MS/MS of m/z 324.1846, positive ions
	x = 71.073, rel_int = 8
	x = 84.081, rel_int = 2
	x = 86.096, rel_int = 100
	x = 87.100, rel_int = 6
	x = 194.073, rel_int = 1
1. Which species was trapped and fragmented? [M+H]+
2. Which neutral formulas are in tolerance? C17H26ClN3O (+2.7 ppm), C10H22F5N5O (+8.9 ppm), C11H25N5O6 (-9.8 ppm); 24 CHNOPSFCl formulas within 10 ppm
3. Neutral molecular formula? C17H26ClN3O
4. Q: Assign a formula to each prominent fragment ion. 86.096 C5H12N+; 71.073 C4H9N+
5. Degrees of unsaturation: 6
6. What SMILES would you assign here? CCC(C(=O)NC1CCN(C)C1c1ccc(Cl)cc1)N(C)C
7. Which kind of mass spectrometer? Bruker timsTOF Pro 2
8. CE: 40 eV
9. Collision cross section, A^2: 182.1
